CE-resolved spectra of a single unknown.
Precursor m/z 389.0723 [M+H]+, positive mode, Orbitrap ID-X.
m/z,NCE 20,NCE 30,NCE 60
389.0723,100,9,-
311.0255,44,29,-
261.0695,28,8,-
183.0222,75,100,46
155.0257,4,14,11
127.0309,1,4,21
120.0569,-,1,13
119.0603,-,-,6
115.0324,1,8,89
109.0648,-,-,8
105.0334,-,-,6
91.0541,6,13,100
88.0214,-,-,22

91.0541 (C7H7+) becomes the base peak at high energy, while 389.0723 (C19H18ClN2O3S+) holds that role at low energy.
Fragments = 311.0255 C13H12ClN2O3S+; 261.0695 C13H13N2O2S+; 183.0222 C7H7N2O2S+; 155.0257 C8H8ClO+; 127.0309 C7H8Cl+; 115.0324 C4H7N2S+; 91.0541 C7H7+
Formula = C19H17ClN2O3S
Smiles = O=c1[nH]c(SCCOc2ccc(Cl)cc2)nc(O)c1Cc1ccccc1
